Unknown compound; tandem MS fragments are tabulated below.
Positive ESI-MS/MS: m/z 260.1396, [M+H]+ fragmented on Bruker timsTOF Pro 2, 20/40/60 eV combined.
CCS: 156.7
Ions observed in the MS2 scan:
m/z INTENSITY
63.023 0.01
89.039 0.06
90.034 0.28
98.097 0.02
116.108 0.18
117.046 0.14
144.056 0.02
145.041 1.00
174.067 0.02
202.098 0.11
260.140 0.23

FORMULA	C14H17N3O2
SMILES	CC1COCCCN1C(=O)c1n[nH]c2ccccc12
